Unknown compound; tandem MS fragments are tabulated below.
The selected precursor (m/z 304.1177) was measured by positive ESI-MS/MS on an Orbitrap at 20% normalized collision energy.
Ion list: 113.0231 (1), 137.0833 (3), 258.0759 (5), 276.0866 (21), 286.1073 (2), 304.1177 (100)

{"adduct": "[M+H]+", "fragments": "276.0866 C14H14NO5+; 258.0759 C14H12NO4+", "neutral_losses": "C2H4 (ethylene) to 276.0866, C2H6O (ethanol) to 258.0759", "formula": "C16H17NO5", "rdbe": "9", "groups": "amide, methoxy, benzene ring", "smiles": "CCOc1coc(C(=O)Nc2cc(C)ccc2OC)cc1=O"}
